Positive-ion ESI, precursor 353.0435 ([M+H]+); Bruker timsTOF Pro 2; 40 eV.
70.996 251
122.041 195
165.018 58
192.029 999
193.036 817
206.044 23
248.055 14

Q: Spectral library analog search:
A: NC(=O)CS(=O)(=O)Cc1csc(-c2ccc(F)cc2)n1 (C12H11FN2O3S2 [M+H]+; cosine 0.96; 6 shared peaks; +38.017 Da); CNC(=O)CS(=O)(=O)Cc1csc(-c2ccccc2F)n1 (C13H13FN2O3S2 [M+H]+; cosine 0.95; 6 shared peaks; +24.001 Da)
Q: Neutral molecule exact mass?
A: 352.0352
Q: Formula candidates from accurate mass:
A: C17H9ClN4O3 (-0.3 ppm), C15H13FN2O3S2 (+3.0 ppm), C9H15F3N2O5S2 (-3.5 ppm), C17H12Cl2F2N2 (+4.7 ppm), C15H14ClN2O4P (-5.0 ppm); 152 CHNOPSFCl formulas within 10 ppm
Q: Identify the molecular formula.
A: C15H13FN2O3S2
Q: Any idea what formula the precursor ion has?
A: C15H14FN2O3S2+
Q: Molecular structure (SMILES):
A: Cc1cc(CS(=O)(=O)Cc2csc(-c3ccc(F)cc3)n2)on1
Q: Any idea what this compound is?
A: 5-({[2-(4-fluorophenyl)-1,3-thiazol-4-yl]methanesulfonyl}methyl)-3-methyl-1,2-oxazole
